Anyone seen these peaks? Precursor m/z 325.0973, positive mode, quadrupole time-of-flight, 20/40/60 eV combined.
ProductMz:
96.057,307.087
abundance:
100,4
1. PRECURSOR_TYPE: [M+H]+
2. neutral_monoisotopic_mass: 324.0892
3. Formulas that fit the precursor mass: C13H16N4O4S (+2.5 ppm), C12H19Cl2FN4O (-6.1 ppm), C7H19Cl2FN6O3 (+6.3 ppm), C18H16N2O2S (-10.0 ppm); 74 CHNOPSFCl formulas within 10 ppm
4. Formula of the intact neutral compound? C13H16N4O4S
5. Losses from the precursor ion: H2O (water) to 307.087
6. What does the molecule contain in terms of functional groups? carboxylic acid, sulfonamide, benzene ring
7. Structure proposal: OC(=O)c1c(C)ccc(S(=O)(=O)NCc2cnn(C)n2)c1C
8. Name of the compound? 2,6-dimethyl-3-{[(2-methyl-2H-1,2,3-triazol-4-yl)methyl]sulfamoyl}benzoic acid
